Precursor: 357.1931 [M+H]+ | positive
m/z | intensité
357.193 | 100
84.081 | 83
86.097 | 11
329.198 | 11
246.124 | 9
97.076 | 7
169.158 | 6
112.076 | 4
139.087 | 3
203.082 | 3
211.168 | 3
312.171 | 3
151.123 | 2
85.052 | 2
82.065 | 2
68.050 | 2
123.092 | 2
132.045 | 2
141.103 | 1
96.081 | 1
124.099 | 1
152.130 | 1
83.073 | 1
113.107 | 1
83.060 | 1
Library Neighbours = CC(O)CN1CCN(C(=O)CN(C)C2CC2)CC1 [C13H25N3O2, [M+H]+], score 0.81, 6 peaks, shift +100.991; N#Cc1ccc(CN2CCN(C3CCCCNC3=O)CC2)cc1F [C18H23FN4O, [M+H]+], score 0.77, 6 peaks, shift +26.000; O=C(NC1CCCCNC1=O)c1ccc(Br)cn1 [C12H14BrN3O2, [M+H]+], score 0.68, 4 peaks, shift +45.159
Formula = C19H24N4O3
Precursor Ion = C19H25N4O3+
Neutral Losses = CO (carbon monoxide) to 329.198
Smiles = N#Cc1ccccc1OCC(=O)N1CCN(C2CCCCNC2=O)CC1
Instrument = Bruker timsTOF Pro 2
Collision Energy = 20/40/60 eV combined
Ccs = 183.6
